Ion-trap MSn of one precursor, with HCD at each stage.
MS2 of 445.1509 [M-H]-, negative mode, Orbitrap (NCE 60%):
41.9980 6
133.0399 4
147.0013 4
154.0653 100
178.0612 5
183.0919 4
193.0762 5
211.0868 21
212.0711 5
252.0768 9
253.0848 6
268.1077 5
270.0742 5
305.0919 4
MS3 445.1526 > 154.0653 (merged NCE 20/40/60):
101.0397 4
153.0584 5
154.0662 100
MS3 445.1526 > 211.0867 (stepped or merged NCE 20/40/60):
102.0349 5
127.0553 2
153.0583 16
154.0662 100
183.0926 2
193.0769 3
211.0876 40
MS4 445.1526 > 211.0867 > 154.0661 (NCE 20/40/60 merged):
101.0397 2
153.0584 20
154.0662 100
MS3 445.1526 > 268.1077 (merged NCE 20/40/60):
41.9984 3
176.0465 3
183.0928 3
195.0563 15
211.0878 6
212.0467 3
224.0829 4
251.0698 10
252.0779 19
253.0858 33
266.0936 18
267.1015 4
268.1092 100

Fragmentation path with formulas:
C24H21N4O5- -(C9H7NO3)-> C15H14N3O2-
FORMULA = C24H22N4O5
SMILES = Cn1c(=O)c2cc(C(=O)Nc3ccc4c(c3)OCCO4)n(Cc3ccccc3)c2n(C)c1=O
